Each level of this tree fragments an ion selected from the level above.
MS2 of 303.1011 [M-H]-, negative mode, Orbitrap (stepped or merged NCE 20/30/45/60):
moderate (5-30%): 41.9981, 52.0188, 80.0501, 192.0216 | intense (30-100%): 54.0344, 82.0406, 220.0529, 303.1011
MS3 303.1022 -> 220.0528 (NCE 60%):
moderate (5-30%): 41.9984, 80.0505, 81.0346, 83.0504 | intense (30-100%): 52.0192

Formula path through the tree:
C15H16ClN4O- -(C3H5N3)-> C12H11ClNO-
{"formula": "C15H17ClN4O", "smiles": "Cn1nncc1C(=O)NC(c1ccc(Cl)cc1)C1CCC1"}
